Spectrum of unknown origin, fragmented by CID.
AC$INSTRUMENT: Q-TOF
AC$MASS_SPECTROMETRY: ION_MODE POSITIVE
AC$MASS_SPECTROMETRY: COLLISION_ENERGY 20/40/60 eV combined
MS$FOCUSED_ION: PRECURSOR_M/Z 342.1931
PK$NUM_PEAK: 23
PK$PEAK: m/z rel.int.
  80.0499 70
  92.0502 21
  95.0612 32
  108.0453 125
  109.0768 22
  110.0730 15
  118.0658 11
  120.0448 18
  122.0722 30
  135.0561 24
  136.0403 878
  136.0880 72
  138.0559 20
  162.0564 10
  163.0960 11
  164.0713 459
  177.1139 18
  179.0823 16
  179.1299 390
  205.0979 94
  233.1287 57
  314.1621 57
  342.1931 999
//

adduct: [M+H]+
formula: C18H23N5O2
smiles: CCOc1nc(C)ccc1C(=O)N1CCN(c2ccnc(C)n2)CC1
